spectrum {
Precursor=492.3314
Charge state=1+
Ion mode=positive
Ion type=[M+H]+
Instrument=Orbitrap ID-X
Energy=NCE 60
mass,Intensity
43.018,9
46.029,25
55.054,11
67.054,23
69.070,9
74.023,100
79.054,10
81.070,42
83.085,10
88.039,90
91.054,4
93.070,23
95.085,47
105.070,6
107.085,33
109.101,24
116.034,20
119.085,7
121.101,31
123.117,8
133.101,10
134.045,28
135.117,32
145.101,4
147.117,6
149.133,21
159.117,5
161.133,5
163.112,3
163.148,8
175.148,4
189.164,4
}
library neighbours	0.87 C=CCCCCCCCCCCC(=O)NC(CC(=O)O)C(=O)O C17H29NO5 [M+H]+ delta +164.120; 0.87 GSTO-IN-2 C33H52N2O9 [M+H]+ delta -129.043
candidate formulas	C28H45NO6 (-1.1 ppm), C24H42ClN9 (-2.1 ppm), C32H45NOS (+3.9 ppm); 29 CHNOPSFCl formulas within 5 ppm
formula	C28H45NO6
fragments	95.085 C7H11+, 88.039 C3H6NO2+, 74.023 C2H4NO2+
smiles	CC(CCC(=O)O)C1CCC2C3CCC4CC(OC(=O)C(N)CC(=O)O)CCC4(C)C3CCC12C
name	alpha-2,3-sialyltransferase-IN-1
